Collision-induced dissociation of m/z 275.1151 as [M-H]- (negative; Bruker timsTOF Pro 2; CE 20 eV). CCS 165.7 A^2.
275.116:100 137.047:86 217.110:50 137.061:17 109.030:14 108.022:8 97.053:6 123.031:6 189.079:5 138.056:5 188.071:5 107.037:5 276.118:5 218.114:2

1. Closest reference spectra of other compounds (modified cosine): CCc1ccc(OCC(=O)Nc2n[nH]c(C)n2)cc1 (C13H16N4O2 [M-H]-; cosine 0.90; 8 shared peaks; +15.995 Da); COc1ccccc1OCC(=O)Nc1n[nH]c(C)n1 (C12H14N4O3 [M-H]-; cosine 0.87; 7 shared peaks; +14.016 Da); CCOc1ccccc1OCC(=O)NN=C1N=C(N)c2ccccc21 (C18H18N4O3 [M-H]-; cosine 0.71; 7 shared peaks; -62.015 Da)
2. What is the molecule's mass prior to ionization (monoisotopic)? 276.1222
3. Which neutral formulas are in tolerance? C13H16N4O3 (+0.5 ppm), C7H18F2N4O5 (-7.8 ppm), C13H16F4N2 (-9.4 ppm); 17 CHNOPSFCl formulas within 10 ppm
4. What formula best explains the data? C13H16N4O3
5. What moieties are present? amide, benzene ring
6. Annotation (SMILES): CCOc1ccccc1OCC(=O)Nc1n[nH]c(C)n1
